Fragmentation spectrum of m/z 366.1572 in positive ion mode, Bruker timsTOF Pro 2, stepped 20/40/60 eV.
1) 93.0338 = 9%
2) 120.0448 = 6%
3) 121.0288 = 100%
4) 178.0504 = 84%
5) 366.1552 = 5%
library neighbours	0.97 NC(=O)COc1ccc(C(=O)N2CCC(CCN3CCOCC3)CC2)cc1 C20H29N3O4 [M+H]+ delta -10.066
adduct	[M+H]+
formula	C19H19N5O3
fragments	178.0504 C9H8NO3+, 121.0288 C7H5O2+, 120.0448 C7H6NO+, 93.0338 C6H5O+
groups	amide; benzene ring
smiles	CCc1n[nH]c(-c2ccccc2NC(=O)c2ccc(OCC(N)=O)cc2)n1
